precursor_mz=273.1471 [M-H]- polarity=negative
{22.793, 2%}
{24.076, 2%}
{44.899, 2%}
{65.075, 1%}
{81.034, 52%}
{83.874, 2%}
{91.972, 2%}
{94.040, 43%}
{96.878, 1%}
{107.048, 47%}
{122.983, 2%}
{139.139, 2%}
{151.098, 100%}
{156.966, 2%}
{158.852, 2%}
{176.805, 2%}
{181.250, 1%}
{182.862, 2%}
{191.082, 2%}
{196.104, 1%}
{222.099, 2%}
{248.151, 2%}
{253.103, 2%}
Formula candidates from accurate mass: C13H18N6O (+0.6 ppm), C15H27ClS (+7.9 ppm), C15H24F2S (-8.4 ppm); 14 CHNOPSFCl formulas within 10 ppm. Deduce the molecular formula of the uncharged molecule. C13H18N6O. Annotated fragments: 151.098 C7H11N4-; 94.040 C4H4N3-; 81.034 C5H5O-. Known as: 2-(1-methyl-1H-pyrazol-4-yl)-1-[2-(1H-1,2,4-triazol-3-yl)piperidin-1-yl]ethan-1-one. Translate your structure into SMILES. c1(CC(=O)N2CCCCC2c2nc[nH]n2)cnn(C)c1. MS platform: Bruker timsTOF Pro 2. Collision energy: 60 eV. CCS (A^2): 171.0.
